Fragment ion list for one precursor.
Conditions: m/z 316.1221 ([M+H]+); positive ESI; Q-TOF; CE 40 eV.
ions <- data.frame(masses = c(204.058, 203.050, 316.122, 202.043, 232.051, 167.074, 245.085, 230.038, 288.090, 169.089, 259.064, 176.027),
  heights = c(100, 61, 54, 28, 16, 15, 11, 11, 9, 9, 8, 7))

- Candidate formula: C17H18ClN3O
- SMILES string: NC1CCN(C(=O)c2cc(C3CC3)nc3ccc(Cl)cc23)C1
